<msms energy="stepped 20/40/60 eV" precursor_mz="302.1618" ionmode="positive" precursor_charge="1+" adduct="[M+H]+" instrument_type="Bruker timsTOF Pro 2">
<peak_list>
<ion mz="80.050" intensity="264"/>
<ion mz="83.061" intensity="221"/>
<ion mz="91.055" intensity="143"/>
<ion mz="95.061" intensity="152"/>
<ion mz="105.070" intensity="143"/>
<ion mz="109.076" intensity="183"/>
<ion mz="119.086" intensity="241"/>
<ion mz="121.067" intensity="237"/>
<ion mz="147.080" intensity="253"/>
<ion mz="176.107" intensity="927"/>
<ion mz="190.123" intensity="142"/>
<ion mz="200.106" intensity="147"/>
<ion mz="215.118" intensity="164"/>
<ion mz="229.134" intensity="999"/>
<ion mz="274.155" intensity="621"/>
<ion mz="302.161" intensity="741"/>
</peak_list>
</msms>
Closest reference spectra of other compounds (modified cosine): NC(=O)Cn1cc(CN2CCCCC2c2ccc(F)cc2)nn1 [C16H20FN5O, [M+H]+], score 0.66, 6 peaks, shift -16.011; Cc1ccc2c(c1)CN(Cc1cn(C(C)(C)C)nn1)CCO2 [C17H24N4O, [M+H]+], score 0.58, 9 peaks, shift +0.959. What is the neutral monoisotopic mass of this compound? 301.1539. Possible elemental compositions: C15H19N5O2 (+2.2 ppm), C10H19F4N5O (+6.5 ppm), C11H25ClFN3O3 (-7.7 ppm); 22 CHNOPSFCl formulas within 10 ppm. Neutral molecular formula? C15H19N5O2. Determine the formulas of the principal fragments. 176.107 C11H14NO+; 147.080 C10H11O+; 119.086 C9H11+; 105.070 C8H9+; 91.055 C7H7+. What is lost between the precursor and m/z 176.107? C4H6N4O. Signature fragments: 91.055 = benzyl/tropylium. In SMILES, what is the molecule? Cc1ccc2c(c1)CN(Cc1cn(CC(N)=O)nn1)CCO2. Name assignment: 2-{4-[(7-methyl-2,3,4,5-tetrahydro-1,4-benzoxazepin-4-yl)methyl]-1H-1,2,3-triazol-1-yl}acetamide.
